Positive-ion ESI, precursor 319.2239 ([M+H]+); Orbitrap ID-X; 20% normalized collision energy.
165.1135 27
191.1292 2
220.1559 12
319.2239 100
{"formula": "C16H26N6O", "precursor_ion": "C16H27N6O+", "rdbe": "7", "smiles": "CN(C)c1ccc(N2CCN(CC(=O)N3CCCC3)CC2)nn1"}
